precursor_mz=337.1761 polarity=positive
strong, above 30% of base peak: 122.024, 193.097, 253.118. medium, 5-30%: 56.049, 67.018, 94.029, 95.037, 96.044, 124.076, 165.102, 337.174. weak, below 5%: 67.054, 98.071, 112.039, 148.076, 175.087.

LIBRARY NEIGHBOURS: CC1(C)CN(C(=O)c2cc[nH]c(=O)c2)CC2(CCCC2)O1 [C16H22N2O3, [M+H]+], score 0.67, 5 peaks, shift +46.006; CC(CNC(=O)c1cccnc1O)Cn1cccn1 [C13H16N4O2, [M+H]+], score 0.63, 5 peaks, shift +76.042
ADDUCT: [M+H]+
CANDIDATE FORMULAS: C23H22F2 (-0.4 ppm), C13H20F4N6 (+0.8 ppm), C17H24N2O5 (+0.9 ppm); 21 CHNOPSFCl formulas within 5 ppm
FORMULA: C17H24N2O5
RDBE: 7
SMILES: c1cc(C(=O)NC(C(=O)OC)C(C)C)cc(OC2CCOCC2)n1
INSTRUMENT: Orbitrap ID-X, MSn scans merged into one pseudo-MS2
COLLISION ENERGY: stepped or merged NCE 15/20/30/40/60
